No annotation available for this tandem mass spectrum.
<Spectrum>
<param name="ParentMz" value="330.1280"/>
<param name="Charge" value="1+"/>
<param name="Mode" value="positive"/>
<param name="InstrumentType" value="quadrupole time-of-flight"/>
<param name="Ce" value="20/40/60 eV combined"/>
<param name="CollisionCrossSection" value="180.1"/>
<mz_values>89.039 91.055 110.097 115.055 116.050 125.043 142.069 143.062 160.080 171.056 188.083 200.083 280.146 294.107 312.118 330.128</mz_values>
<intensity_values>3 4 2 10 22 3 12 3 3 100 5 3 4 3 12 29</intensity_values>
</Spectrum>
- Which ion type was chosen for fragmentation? [M+H]+
- Neutral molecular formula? C17H19N3O2S
- What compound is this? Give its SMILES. O=S1C2CCC1CN(C(=O)c1cc(-c3ccccc3)[nH]n1)CC2
